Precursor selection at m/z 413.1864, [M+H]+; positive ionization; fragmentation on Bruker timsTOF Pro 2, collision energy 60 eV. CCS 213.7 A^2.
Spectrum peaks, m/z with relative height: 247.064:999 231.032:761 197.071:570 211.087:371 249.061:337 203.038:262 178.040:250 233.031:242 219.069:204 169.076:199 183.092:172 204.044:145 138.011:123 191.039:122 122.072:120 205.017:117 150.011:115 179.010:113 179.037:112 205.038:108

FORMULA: C21H25ClN6O
PRECURSOR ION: C21H26ClN6O+
SMILES: CC(C)c1c(C(=O)NCc2nnc(C3CCC3)n2C)cnn1-c1ccc(Cl)cc1
